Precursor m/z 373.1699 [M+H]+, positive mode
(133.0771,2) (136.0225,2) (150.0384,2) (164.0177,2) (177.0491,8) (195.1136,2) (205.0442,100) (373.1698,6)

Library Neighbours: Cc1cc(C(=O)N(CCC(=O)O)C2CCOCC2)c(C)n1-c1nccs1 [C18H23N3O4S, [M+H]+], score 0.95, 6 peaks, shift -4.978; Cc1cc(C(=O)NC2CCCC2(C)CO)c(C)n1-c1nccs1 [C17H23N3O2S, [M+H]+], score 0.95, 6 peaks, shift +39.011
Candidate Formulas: C19H24N4O2S (+1.7 ppm), C16H23ClF2N6 (-3.9 ppm), C14H24F4N4OS (+5.2 ppm), C14H22F2N8S (-8.1 ppm); 84 CHNOPSFCl formulas within 10 ppm
Formula: C19H24N4O2S
Smiles: C1CN(C(=O)c2cc(C)n(-c3nccs3)c2C)CCC12CCN(C)C2=O
Name: 8-[2,5-dimethyl-1-(1,3-thiazol-2-yl)-1H-pyrrole-3-carbonyl]-2-methyl-2,8-diazaspiro[4.5]decan-1-one
Instrument: Bruker timsTOF Pro 2
Collision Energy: stepped 20/40/60 eV
Ccs: 191.0
